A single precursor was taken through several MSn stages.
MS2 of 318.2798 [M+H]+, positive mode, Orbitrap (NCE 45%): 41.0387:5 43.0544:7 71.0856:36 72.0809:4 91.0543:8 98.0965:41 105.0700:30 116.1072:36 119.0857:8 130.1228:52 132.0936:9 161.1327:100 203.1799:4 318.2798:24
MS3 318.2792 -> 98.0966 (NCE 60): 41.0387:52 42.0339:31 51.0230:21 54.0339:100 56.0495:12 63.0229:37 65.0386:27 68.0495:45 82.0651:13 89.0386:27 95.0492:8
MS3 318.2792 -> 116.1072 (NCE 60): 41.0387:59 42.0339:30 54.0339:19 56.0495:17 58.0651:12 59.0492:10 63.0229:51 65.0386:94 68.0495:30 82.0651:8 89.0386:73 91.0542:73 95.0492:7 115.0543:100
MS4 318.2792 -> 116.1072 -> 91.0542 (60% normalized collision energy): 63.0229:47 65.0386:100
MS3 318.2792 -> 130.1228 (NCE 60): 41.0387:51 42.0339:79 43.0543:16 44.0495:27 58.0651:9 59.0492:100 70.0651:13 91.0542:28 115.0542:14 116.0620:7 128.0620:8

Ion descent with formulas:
C21H36NO+ -(C15H24O)-> C6H12N+
C21H36NO+ -(C15H22)-> C6H14NO+
C21H36NO+ -(C14H20)-> C7H16NO+
Q: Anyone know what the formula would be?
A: C21H35NO
Q: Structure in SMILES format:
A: CCC(C)(C)c1ccc(CC(C)CN2CC(C)OC(C)C2)cc1
Q: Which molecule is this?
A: Amorolfine
